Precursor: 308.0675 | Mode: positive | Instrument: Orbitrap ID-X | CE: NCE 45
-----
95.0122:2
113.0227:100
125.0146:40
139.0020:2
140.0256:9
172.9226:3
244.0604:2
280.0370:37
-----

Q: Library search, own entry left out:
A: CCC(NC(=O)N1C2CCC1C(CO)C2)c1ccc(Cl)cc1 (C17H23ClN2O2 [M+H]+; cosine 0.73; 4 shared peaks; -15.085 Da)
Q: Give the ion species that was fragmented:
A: [M+H]+
Q: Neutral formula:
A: C15H14ClNO4
Q: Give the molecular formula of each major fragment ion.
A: 280.0370 C13H11ClNO4+; 125.0146 C7H6Cl+; 113.0227 C5H5O3+
Q: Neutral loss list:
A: C2H4 (ethylene) to 280.0370
Q: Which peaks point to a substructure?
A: 125.0146 = chlorobenzyl
Q: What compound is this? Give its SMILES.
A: c1(CNC(=O)c2cc(=O)c(OCC)co2)ccccc1Cl
